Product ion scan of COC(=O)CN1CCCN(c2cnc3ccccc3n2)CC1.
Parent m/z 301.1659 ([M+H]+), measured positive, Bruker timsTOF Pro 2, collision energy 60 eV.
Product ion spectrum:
BIG PEAKS: [102.0344; 129.0453; 158.0718]
MID-SIZE PEAKS: [104.0501; 131.0609; 145.0716]
SMALL PEAKS: [70.0655; 72.0810; 75.0234; 77.0388; 118.0526; 143.0613; 170.0721; 172.0870; 186.1022; 198.1024]
Ion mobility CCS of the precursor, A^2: 164.8
